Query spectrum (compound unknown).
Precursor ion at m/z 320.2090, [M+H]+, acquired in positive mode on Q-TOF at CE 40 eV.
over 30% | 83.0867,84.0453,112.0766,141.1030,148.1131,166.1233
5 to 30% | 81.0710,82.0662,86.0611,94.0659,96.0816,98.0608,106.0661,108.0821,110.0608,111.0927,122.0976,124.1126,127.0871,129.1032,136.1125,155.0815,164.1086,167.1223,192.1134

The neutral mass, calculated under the [M+H]+ assumption, is 320.2090 - 1.0073 = 319.2017 Da.
Of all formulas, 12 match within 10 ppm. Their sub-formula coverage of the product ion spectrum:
C13H26FN5O3 -0.8 ppm, 86%
C14H30N3O3P -2.4 ppm, 86%
C16H25N5O2 +2.8 ppm, 97%
In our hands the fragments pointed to C16H25N5O2: +2.8 ppm, RDBE 7.
Consistent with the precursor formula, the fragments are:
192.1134 C10H14N3O+, loss of C6H12N2O
155.0815 C7H11N2O2+, loss of C9H15N3
129.1032 C6H13N2O+, loss of C10H13N3O
112.0766 C6H10NO+, loss of C10H16N4O
98.0608 C5H8NO+, loss of C11H18N4O
94.0659 C6H8N+, loss of C10H18N4O2
84.0453 C4H6NO+, loss of C12H20N4O
83.0867 C6H11+, loss of C10H15N5O2
82.0662 C5H8N+, loss of C11H18N4O2
Give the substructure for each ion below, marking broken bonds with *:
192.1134 *C(=O)c1nnn(CC2CCCC2)c1C
155.0815 *C(=O)N1CCC(CC(N)=O)C1
129.1032 *N1CCC(CC(N)=O)C1
83.0867 *CC1CCCC1
Final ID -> Cc1c(C(=O)N2CCC(CC(N)=O)C2)nnn1CC1CCCC1 | C16H25N5O2
